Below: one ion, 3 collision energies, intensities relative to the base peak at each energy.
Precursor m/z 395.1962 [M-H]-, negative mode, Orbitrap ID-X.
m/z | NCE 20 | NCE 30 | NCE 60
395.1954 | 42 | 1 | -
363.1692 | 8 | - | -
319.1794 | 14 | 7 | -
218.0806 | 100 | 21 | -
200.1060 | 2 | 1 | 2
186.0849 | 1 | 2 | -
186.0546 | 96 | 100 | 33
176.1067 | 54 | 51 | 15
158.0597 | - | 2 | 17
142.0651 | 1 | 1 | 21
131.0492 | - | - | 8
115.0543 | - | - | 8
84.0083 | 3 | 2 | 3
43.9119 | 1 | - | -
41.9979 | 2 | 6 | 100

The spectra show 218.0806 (C12H12NO3-) as the strongest signal at low energy, with 41.9979 (CNO-) taking its place at high energy.
fragments: 319.1794 C21H23N2O-, 218.0806 C12H12NO3-, 176.1067 C11H14NO-, 158.0597 C10H8NO-, 142.0651 C10H8N-, 41.9979 CNO-
formula: C23H28N2O4
smiles: COC(=O)CNC(=O)C(Cc1ccccc1)NC(=O)c1ccc(C(C)(C)C)cc1
